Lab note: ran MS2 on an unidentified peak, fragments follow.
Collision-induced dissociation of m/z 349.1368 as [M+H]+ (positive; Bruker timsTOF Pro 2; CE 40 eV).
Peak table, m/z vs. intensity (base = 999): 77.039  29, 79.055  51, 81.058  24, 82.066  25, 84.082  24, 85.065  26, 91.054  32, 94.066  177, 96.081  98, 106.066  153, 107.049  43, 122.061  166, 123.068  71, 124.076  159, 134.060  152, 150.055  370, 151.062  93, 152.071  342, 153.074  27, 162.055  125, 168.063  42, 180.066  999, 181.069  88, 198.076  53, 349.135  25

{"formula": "C18H18F2N2O3", "groups": "amide; benzene ring; aryl fluoride", "smiles": "O=C(c1coc(C2CCOCC2)n1)N1CCc2c(F)cc(F)cc2C1"}
